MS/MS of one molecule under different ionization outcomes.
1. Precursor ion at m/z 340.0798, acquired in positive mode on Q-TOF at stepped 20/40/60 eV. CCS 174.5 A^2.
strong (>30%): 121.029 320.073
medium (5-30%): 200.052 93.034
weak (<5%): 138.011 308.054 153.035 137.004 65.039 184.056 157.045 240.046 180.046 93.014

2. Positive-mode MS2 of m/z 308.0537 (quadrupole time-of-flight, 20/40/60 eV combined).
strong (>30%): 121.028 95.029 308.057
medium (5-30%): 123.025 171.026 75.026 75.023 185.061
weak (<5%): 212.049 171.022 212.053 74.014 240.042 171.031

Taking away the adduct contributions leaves 339.0725 from 340.0798 as [M+H]+, 339.0726 from 308.0537 as [M+H-CH3OH]+.
{"formula": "C16H12F3NO4", "fragments": "from the [M+H]+ precursor, 320.073 C16H12F2NO4+, 308.054 C15H9F3NO3+, 138.011 C7H3FO2+, 121.029 C7H5O2+, 93.034 C6H5O+", "name": "methyl 5-[2-(difluoromethoxy)benzamido]-2-fluorobenzoate", "smiles": "COC(=O)c1cc(NC(=O)c2ccccc2OC(F)F)ccc1F"}
